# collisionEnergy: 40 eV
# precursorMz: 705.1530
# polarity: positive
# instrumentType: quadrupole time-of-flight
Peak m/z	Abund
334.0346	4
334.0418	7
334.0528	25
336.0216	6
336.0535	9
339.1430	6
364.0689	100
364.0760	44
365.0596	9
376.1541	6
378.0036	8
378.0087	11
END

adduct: [2M+Na]+
formula: C17H15N3O3S
